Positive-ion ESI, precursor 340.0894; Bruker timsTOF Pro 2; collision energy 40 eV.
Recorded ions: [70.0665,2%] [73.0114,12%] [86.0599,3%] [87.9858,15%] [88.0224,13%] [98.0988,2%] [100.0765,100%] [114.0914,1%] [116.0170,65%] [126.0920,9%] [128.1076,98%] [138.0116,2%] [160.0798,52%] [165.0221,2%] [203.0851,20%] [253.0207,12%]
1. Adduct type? [M+H]+
2. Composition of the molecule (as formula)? C15H18ClN3O2S
3. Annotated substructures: tertiary amine; thioether; benzene ring; morpholine; aryl chloride
4. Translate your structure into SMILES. C1COCCN1CCCSc1nnc(-c2ccccc2Cl)o1
